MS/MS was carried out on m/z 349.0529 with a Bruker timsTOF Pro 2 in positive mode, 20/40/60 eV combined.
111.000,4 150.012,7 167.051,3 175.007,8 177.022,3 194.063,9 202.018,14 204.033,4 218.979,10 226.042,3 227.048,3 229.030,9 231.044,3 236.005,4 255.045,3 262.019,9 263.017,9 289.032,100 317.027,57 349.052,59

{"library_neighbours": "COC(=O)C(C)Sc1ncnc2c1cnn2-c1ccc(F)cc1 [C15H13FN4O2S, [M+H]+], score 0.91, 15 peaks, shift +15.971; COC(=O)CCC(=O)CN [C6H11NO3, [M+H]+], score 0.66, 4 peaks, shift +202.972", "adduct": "[M+H]+", "formula": "C15H13ClN4O2S", "smiles": "COC(=O)C(C)Sc1ncnc2c1cnn2-c1ccc(Cl)cc1"}
